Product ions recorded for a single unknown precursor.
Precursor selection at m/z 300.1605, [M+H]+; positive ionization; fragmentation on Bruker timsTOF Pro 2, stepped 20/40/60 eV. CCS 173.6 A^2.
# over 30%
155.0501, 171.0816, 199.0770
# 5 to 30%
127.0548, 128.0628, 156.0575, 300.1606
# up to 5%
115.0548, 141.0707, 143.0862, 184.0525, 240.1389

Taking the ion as [M+H]+, the neutral mass is 300.1605 - 1.0073 = 299.1532 Da.
24 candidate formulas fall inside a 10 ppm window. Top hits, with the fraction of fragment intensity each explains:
C9H23FN5O3P +3.2 ppm, 81%
C18H21NO3 +3.6 ppm, 100%
C8H19F2N7O3 +4.9 ppm, 82%
C11H18FN7O2 +8.8 ppm, 81%
With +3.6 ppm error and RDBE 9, C18H21NO3 fits the fragments better than the alternatives.
Fragments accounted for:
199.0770 C13H11O2+, loss of C5H11NO
171.0816 C12H11O+, loss of C6H11NO2
156.0575 C11H8O+, loss of C7H14NO2
155.0501 C11H7O+, loss of C7H15NO2
141.0707 C11H9+, loss of C7H13NO3
128.0628 C10H8+, loss of C8H14NO3
127.0548 C10H7+, loss of C8H15NO3
Candidate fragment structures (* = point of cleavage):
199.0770 *C(C(=O)OC)c1ccc2ccccc2c1
171.0816 *C(=O)C(*)c1ccc2ccccc2c1
141.0707 *C(*)c1ccc2ccccc2c1
128.0628 *c1ccc2ccccc2c1
Everything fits C(NC1CCCOC1)(C(=O)OC)c1ccc2ccccc2c1, a C18H21NO3 molecule.
